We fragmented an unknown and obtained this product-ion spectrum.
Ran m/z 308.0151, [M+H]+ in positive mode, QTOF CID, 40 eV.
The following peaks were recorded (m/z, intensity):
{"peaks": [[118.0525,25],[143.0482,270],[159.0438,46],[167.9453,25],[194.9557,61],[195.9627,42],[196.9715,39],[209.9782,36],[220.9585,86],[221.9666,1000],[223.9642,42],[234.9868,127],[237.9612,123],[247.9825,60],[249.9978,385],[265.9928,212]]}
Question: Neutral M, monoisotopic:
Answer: 307.0069
Question: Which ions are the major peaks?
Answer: 196.9715 C7H6BrN2+, 195.9627 C7H5BrN2+, 194.9557 C7H4BrN2+
Question: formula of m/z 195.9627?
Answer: C7H5BrN2+
Question: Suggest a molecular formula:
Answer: C11H10BrN5O
Question: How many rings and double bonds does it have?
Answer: 9
Question: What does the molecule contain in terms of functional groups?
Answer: aniline nitrogen; benzene ring; imidazole; aryl bromide
Question: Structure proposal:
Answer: CCn1c(-c2nonc2N)nc2cc(Br)ccc21
Question: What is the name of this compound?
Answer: 4-(5-bromo-1-ethyl-1H-1,3-benzodiazol-2-yl)-1,2,5-oxadiazol-3-amine
